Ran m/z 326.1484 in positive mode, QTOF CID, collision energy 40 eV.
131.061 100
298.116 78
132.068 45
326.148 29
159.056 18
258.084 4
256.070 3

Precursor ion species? [M+H]+. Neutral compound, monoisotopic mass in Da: 325.1402. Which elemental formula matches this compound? C16H18F3N3O. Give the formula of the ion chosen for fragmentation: C16H19F3N3O+. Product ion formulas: 298.116 C14H15F3N3O+; 258.084 C14H10F2N3+; 159.056 C9H7N2O+; 132.068 C8H8N2+; 131.061 C8H7N2+. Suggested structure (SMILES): O=C(Cc1c[nH]c2ncccc12)N(CC1CCC1)CC(F)(F)F.
